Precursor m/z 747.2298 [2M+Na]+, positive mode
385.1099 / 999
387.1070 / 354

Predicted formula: C19H20ClFN2O2
Instrument: Bruker timsTOF Pro 2
Which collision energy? 40 eV
CCS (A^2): 282.3
